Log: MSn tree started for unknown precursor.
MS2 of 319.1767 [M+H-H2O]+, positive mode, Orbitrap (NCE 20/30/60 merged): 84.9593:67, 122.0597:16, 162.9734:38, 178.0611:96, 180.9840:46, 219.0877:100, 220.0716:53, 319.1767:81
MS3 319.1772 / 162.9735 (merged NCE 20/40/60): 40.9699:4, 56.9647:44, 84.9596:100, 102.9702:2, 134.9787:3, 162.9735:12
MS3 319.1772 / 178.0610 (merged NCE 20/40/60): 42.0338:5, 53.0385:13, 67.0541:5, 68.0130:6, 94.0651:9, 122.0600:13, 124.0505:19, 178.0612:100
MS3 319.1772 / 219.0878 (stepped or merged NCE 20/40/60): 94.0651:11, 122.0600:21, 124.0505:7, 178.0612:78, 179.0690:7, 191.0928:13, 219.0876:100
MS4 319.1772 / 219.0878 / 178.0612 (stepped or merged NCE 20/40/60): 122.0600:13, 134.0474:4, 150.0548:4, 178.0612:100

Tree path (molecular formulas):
C16H23N4O3+, minus C8H15NO gives C8H8N3O2+
C16H23N4O3+, minus C6H12O gives C10H11N4O2+, minus C2H3N gives C8H8N3O2+
- Determine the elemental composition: C16H24N4O4
- Report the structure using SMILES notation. CCC(C)C(CO)NC(=O)CCc1c(C)[nH]c2cc(=O)[nH]n2c1=O
